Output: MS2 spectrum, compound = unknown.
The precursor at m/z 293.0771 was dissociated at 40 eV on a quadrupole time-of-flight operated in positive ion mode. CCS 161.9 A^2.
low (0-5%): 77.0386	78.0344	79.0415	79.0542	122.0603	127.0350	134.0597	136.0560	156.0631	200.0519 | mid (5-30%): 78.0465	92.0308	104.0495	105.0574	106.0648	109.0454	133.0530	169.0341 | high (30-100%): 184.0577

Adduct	[M+H]+
Diagnostic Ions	77.0386 = phenyl
Formula	C11H14F2N2O3S
Rdbe	5
Smiles	CN(C(=O)C(F)F)c1ccc(S(=O)(=O)N(C)C)cc1
